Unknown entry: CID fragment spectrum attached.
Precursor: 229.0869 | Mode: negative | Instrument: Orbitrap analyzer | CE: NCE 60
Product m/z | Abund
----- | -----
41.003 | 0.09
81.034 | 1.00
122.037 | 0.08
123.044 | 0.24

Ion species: [M-H]-. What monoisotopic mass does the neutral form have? 230.0943. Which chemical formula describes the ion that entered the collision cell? C14H13O3-. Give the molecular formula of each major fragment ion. 122.037 C7H6O2-. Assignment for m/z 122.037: C7H6O2-. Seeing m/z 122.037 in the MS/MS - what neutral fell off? C7H7O. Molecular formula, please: C14H14O3. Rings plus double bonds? 8. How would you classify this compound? Stilbenes. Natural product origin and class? Shikimates and Phenylpropanoids > Stilbenoids. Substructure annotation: phenol, benzene ring. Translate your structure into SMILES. Oc1ccc(CCc2cc(O)cc(O)c2)cc1. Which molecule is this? Dihydroresveratrol. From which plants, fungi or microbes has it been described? Hydrangea serrata, Hydrangea macrophylla.
